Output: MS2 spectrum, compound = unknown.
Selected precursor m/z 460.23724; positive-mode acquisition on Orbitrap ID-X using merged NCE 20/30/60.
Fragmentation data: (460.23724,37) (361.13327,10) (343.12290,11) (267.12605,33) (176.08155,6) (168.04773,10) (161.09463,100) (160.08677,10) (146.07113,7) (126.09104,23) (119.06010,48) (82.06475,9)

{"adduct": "[M+H]+", "formula": "C23H33N5O3S", "smiles": "Cc1c(C(=O)N2CCC(C)CC2)c(S(=O)(=O)N2CCN(c3ccccn3)CC2)c(C)n1C", "name": "1-(PYRIDIN-2-YL)-4-{[1,2,5-TRIMETHYL-4-(4-METHYLPIPERIDINE-1-CARBONYL)-1H-PYRROL-3-YL]SULFONYL}PIPERAZINE"}
